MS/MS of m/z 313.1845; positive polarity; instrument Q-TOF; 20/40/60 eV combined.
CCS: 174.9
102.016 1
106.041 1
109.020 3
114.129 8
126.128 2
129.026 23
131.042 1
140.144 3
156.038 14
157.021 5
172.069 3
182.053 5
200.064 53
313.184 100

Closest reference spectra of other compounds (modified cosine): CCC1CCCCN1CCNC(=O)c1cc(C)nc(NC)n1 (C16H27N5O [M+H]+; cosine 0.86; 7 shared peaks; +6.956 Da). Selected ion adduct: [M+H]+. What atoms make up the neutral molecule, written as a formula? C15H22F2N4O. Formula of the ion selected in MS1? C15H23F2N4O+. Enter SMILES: CC1(C)CCCN(CCNC(=O)c2cc(C(F)F)ncn2)C1.
